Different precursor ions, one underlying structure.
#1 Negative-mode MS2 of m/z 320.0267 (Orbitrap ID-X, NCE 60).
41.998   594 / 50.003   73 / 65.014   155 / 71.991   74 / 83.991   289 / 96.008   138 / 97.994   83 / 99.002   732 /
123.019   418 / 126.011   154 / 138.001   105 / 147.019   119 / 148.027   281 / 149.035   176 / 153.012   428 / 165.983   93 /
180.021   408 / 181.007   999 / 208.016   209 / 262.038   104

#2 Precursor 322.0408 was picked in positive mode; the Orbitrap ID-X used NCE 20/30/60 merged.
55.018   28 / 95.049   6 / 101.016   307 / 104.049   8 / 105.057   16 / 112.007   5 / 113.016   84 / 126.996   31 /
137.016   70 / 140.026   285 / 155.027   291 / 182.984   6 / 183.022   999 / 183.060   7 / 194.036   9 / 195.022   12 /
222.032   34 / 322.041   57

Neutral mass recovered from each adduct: 321.0340 from 320.0267 as [M-H]-, 321.0335 from 322.0408 as [M+H]+.
Determine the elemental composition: C14H12ClN3O2S. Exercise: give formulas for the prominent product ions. from the [M-H]- precursor, 180.021 C9H7ClNO-, 153.012 C8H6ClO-, 99.002 C3H3N2S-, 83.991 C3H2NS-, 41.998 CNO-. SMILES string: O=C(Nc1nccs1)C1CC(=O)N(c2cccc(Cl)c2)C1. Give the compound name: 1-(3-chlorophenyl)-5-oxo-N-(1,3-thiazol-2-yl)-3-pyrrolidinecarboxamide.
